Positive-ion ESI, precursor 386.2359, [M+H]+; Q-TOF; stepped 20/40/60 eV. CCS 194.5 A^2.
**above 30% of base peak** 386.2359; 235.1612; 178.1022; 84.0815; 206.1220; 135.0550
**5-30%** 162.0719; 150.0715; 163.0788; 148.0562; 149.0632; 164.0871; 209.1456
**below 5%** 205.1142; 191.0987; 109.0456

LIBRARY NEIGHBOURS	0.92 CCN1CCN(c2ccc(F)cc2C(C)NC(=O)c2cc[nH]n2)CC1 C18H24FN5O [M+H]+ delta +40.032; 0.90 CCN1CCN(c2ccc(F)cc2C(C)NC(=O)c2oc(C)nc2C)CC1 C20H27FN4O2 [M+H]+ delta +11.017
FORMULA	C21H28FN5O
SMILES	C(C)N1CCN(c2ccc(F)cc2C(C)NC(=O)c2n[nH]c3c2CCC3)CC1
